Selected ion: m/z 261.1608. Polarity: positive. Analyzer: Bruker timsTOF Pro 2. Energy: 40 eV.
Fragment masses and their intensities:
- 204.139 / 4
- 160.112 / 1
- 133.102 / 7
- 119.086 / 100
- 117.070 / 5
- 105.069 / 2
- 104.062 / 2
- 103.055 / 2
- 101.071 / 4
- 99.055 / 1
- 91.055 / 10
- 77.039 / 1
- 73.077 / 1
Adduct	[M+H]+
Formula	C15H20N2O2
Precursor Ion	C15H21N2O2+
Groups	amide, lactam, benzene ring, piperazine
Smiles	Cc1ccc(CCC(=O)N2CCNC(=O)C2)c(C)c1
